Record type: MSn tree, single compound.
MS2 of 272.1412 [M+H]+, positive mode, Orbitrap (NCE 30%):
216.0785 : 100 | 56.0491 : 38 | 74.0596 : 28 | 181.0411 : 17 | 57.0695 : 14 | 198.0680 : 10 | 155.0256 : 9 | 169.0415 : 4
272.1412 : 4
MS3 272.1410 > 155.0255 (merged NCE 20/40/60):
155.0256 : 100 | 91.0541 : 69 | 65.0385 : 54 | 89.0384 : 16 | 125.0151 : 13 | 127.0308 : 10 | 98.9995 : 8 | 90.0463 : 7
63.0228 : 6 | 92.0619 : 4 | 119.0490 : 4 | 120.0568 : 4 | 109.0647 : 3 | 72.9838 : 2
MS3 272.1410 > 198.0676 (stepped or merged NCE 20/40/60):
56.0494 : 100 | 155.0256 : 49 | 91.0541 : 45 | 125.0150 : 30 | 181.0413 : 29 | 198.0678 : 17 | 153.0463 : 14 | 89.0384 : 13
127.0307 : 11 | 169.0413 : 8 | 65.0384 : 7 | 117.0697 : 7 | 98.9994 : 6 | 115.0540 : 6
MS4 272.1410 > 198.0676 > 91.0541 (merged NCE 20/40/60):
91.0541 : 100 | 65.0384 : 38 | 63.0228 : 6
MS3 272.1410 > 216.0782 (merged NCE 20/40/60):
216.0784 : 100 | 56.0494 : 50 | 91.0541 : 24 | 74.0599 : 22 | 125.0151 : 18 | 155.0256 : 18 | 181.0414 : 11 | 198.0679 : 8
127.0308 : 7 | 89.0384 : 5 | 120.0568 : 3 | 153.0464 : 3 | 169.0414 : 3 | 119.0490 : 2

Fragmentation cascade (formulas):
C14H23ClNO2+ -(C6H15NO)-> C8H8ClO+
C14H23ClNO2+ -(C4H10O)-> C10H13ClNO+ -(C3H6ClNO)-> C7H7+
C14H23ClNO2+ -(C4H8)-> C10H15ClNO2+
Which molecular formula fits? C14H22ClNO2. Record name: Bupranolol. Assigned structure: c1c(C)ccc(Cl)c1OCC(O)CNC(C)(C)C.
